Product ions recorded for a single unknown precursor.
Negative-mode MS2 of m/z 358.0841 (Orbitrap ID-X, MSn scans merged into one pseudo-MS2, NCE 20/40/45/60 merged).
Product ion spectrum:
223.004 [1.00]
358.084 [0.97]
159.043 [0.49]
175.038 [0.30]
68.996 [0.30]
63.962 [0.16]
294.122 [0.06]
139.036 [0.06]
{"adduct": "[M-H]-", "formula": "C15H16F3N3O2S", "smiles": "O=S(=O)(Nc1cnn2c1CCCC2)c1ccc(CC(F)(F)F)cc1"}
